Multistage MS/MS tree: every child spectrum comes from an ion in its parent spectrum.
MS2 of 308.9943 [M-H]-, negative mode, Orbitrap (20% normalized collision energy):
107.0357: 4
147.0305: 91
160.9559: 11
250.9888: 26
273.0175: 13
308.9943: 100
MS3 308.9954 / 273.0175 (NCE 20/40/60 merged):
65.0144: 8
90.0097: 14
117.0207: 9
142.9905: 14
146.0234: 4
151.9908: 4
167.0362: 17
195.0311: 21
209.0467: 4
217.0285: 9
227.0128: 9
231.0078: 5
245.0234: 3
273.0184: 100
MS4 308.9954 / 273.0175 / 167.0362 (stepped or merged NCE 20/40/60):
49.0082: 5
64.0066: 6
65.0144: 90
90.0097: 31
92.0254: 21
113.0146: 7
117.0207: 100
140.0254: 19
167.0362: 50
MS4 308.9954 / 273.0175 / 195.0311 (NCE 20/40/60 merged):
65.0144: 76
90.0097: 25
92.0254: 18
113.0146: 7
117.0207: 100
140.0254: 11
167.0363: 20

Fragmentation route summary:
C12H7Cl2N4O2-, minus ClH gives C12H6ClN4O2-
Formula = C12H8Cl2N4O2
Smiles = N#Cc1cn[nH]c1NC(=O)COc1ccc(Cl)cc1Cl
Name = N-(4-cyano-1H-pyrazol-5-yl)-2-(2,4-dichlorophenoxy)acetamide
